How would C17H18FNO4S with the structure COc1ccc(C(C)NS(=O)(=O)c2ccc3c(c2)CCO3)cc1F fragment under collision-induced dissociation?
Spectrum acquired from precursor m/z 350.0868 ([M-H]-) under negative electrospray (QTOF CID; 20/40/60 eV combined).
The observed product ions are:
110.017 / 4 [C6H3FO-];
116.014 / 3;
119.050 / 9 [C8H7O-];
136.020 / 34;
183.012 / 22 [C8H7O3S-];
224.039 / 5 [C10H10NO3S-];
320.040 / 74 [C15H11FNO4S-];
350.087 / 100 [C17H17FNO4S-]
CCS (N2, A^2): 178.0
